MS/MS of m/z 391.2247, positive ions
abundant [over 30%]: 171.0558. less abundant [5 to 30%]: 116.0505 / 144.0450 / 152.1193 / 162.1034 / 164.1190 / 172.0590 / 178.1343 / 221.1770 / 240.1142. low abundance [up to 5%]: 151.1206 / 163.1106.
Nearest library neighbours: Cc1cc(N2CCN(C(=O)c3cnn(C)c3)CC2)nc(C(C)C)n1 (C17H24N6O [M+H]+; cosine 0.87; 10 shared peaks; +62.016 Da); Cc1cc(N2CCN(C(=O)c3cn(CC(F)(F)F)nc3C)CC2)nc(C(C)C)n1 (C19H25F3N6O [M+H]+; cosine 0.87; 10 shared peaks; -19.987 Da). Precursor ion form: [M+H]+. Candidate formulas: C22H26N6O (+1.6 ppm), C21H36ClFOS (+3.8 ppm), C20H33F2O3P (+10.0 ppm); 64 CHNOPSFCl formulas within 10 ppm. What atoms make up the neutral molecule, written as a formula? C22H26N6O. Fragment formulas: 240.1142 C14H14N3O+, 221.1770 C12H21N4+, 178.1343 C10H16N3+, 171.0558 C10H7N2O+, 164.1190 C9H14N3+, 162.1034 C9H12N3+, 152.1193 C8H14N3+, 116.0505 C8H6N+. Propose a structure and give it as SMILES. Cc1cc(N2CCN(C(=O)c3c[nH]nc3-c3ccccc3)CC2)nc(C(C)C)n1. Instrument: Bruker timsTOF Pro 2. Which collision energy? 60 eV. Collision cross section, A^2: 194.5.
